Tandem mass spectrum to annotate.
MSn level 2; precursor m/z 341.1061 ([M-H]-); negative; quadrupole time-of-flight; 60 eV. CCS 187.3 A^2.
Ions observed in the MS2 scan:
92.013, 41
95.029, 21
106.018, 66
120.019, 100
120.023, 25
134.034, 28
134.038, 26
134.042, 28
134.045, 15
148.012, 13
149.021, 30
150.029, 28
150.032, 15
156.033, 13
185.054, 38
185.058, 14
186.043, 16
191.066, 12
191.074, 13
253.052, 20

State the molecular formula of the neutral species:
C17H15FN4O3
Elucidated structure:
c1(C(=O)Nc2cc(-c3ccccc3F)no2)ccc(=O)n(CCC)n1
